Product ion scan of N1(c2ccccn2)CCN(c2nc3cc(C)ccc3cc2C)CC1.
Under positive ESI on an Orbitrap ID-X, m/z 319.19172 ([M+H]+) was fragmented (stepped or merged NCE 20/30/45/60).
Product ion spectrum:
Product m/z | 91.05392 | 94.06486 | 96.04414 | 121.07578 | 124.11166 | 129.06969 | 136.11174 | 147.09149 | 156.08058 | 174.09136 | 174.12759 | 199.12297 | 210.10261 | 319.19170
rel_int | 4 | 2 | 8 | 34 | 4 | 7 | 2 | 13 | 12 | 7 | 3 | 100 | 5 | 96
ann | - | - | - | C7H9N2+ | - | - | - | C9H11N2+ | C11H10N+ | - | - | C13H15N2+ | C13H12N3+ | C20H23N4+
